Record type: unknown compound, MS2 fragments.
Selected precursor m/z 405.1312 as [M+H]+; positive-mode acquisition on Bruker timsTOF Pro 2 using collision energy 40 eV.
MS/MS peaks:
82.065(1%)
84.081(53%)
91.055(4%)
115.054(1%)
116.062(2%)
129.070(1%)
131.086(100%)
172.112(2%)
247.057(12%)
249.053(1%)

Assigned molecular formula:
C20H24N2O3S2
Resolved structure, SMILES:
O=C(Cc1ccc2c(c1)CCC2)N1CCC(NS(=O)(=O)c2cccs2)CC1
Common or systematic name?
N-{1-[2-(2,3-dihydro-1H-inden-5-yl)acetyl]piperidin-4-yl}thiophene-2-sulfonamide
